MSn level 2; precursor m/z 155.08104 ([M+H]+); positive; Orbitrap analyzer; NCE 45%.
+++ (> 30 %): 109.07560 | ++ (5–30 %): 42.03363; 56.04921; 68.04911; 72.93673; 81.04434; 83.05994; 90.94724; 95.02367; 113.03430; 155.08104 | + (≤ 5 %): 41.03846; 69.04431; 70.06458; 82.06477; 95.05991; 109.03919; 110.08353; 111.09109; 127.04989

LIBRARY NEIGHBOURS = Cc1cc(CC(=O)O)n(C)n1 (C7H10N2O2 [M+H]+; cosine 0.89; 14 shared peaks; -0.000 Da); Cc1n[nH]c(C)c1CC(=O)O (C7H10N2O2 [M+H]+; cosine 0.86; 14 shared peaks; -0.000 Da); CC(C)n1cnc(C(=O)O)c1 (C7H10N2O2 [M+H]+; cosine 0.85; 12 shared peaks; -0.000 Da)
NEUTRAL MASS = 154.0742
FORMULA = C7H10N2O2
PRECURSOR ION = C7H11N2O2+
NEUTRAL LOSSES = CH2O2 (formic acid (or H2O + CO)) to 109.07560
SMILES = CCc1nn(C)cc1C(=O)O
NAME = 3-ethyl-1-methyl-1H-pyrazole-4-carboxylic acid
